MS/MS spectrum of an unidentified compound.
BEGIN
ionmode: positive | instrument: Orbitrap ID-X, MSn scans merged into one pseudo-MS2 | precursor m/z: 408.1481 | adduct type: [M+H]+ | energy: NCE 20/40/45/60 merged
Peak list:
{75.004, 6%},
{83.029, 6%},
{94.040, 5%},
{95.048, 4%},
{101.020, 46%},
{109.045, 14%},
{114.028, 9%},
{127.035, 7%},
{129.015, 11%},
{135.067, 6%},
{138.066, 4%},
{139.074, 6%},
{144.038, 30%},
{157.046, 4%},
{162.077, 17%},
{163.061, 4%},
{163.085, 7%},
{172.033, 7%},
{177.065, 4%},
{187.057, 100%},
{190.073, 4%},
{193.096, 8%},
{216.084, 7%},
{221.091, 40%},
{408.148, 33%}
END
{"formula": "C18H19F2N5O4", "smiles": "COc1cc(OC)c(F)c(COc2cnc(Nc3cnn(CCO)c3)nc2)c1F"}
